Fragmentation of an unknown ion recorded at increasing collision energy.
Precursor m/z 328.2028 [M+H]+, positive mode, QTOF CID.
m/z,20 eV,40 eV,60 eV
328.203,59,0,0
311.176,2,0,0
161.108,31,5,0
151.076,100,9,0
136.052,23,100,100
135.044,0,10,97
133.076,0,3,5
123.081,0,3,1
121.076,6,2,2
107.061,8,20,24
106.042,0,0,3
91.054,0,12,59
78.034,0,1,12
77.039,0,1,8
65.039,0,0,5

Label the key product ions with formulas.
161.108 C10H13N2+, 151.076 C9H11O2+, 135.044 C8H7O2+, 107.061 C6H7N2+, 91.054 C7H7+, 78.034 C5H4N+
What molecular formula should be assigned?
C19H25N3O2
What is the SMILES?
COc1cccc(CNC2CCN(c3ccccn3)CC2)c1OC
